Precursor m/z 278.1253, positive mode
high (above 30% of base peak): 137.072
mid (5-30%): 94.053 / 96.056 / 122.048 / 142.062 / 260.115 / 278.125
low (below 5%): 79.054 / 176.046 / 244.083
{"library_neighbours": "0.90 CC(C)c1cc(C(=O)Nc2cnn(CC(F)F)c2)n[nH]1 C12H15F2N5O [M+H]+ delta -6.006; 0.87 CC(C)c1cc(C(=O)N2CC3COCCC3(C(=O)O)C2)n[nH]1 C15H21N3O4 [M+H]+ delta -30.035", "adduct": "[M+H]+", "neutral_mass": "277.1175", "formula": "C12H15N5O3", "precursor_ion": "C12H16N5O3+", "rdbe": "8", "name": "2-{3-[5-(propan-2-yl)-1H-pyrazole-3-amido]-1H-pyrazol-1-yl}acetic acid", "smiles": "CC(C)c1cc(C(=O)Nc2ccn(CC(=O)O)n2)n[nH]1", "instrument": "Bruker timsTOF Pro 2", "collision_energy": "stepped 20/40/60 eV", "ccs": "167.2"}
